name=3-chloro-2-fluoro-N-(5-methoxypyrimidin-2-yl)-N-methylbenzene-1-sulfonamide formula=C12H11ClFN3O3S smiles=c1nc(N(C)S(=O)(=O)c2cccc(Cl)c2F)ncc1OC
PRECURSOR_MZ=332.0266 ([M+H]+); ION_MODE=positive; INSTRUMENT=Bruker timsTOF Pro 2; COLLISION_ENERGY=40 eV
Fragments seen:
HIGH [> 30 %] at m/z 111.0556 [C5H7N2O+] 124.0512 139.0744 96.0561 [C4H6N3+].
MID [5–30 %] at m/z 138.0670 110.0476.
